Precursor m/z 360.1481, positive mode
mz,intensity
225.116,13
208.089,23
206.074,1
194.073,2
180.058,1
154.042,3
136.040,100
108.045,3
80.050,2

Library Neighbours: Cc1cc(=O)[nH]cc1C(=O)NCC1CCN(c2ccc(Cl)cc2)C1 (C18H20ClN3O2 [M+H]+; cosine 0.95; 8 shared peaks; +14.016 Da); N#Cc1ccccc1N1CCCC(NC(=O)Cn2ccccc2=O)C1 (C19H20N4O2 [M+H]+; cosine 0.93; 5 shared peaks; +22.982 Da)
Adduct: [M+H]+
Candidate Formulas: C13H26FNO7S (-1.6 ppm), C19H22ClN3O2 (+2.1 ppm), C18H27Cl2NO2 (-3.0 ppm), C17H26FNO2S2 (+5.4 ppm); 69 CHNOPSFCl formulas within 10 ppm
Formula: C19H22ClN3O2
Fragments: 225.116 C12H18ClN2+; 208.089 C12H15ClN+; 154.042 C8H9ClN+; 136.040 C7H6NO2+
Rdbe: 10
Smiles: Cc1cc(=O)[nH]cc1C(=O)NCC1CCN(c2cc(Cl)ccc2C)C1
Instrument: Bruker timsTOF Pro 2
Collision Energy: 40 eV
Ccs: 188.5
